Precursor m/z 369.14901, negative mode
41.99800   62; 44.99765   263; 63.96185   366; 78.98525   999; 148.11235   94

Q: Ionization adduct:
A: [M+HCOO]-
Q: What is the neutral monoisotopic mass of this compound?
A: 324.1508
Q: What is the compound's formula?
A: C16H24N2O3S
Q: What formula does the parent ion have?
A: C17H25N2O5S-
Q: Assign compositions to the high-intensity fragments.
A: 78.98525 CH3O2S-, 63.96185 O2S-, 41.99800 CNO-
Q: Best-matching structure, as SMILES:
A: CS(=O)(=O)C1CCN(C(=O)Nc2ccc(C(C)(C)C)cc2)C1
Q: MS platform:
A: Orbitrap ID-X
Q: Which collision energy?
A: NCE 60%
